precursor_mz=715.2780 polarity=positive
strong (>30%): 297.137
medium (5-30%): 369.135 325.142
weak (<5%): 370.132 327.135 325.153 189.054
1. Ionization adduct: [2M+Na]+
2. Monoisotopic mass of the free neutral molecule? 346.1441
3. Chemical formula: C17H19FN4O3
4. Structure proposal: O=C(Cn1cc(C(=O)O)nn1)NC(c1ccccc1F)C1CCCC1
5. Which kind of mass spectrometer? Bruker timsTOF Pro 2
6. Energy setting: 40 eV
7. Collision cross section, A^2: 262.1
